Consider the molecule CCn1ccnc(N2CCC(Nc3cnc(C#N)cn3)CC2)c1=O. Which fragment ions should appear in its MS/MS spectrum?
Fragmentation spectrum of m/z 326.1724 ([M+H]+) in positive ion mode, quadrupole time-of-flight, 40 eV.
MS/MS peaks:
97.0401 6
124.0509 22
125.0715 5
140.0827 4
149.0716 3
150.0669 21
152.0823 100
161.0713 4
162.0678 4
164.0821 3
177.1032 2
178.0982 52
189.1028 2
191.1060 3
204.1142 2
206.1293 27
